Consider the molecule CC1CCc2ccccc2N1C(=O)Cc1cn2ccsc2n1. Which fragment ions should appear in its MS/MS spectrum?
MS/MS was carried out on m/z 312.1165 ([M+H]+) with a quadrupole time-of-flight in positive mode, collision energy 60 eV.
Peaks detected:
质荷比	相对强度
104.0500	0.034
106.0653	0.103
110.0061	0.050
111.0014	0.479
130.0649	0.026
131.0731	0.093
132.0449	0.022
137.0172	1.000
146.0969	0.029
174.0921	0.045
Collision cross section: 175.0
